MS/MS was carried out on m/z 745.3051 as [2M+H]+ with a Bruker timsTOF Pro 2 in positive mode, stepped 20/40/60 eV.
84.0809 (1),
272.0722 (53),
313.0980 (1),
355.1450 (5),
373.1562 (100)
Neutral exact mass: 372.1485. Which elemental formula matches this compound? C20H21FN2O4. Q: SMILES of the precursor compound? N(C(=O)COc1ccccc1F)c1cccc(C(=O)N2CCC(O)CC2)c1.
